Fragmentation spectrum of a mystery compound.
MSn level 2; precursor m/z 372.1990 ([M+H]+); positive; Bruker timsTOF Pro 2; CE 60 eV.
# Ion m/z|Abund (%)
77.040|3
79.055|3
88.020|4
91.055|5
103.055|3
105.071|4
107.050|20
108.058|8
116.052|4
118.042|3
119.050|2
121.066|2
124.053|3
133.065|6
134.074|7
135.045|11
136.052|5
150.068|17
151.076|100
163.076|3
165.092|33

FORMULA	C19H27F2NO4
SMILES	CCC(CC)(C(=O)N1CCC(OC(F)F)C1)c1ccc(OC)c(OC)c1
